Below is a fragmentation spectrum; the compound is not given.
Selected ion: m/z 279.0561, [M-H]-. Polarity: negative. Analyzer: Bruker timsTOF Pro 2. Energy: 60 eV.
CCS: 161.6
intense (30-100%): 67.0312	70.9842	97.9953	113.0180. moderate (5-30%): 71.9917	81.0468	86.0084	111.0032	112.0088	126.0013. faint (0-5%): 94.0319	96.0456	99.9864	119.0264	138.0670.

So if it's [M-H]-, the molecule itself is 279.0561 + 1.0073 = 280.0634 Da.
Elemental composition C11H12N4O3S (+1.3 ppm, RDBE 8), picked from 44 formulas within 10 ppm.
Major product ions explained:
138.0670 C6H8N3O-, loss of C5H3NO2S
126.0013 C5H4NOS-, loss of C6H7N3O2
113.0180 C4H5N2S-, loss of C7H6N2O3
111.0032 C4H3N2S-, loss of C7H8N2O3
86.0084 C3H4NS-, loss of C8H7N3O3
81.0468 C4H5N2-, loss of C7H6N2O3S
67.0312 C3H3N2-, loss of C8H8N2O3S
Give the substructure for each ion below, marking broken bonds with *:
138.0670 *NC(=O)C(C)n1cccn1
126.0013 *Cc1nc(C(*)=O)cs1
113.0180 *NCc1nc(*)cs1
111.0032 *NCc1nc(*)cs1
So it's CC(C(=O)NCc1nc(C(=O)O)cs1)n1cccn1, which fits C11H12N4O3S.
Stereochemistry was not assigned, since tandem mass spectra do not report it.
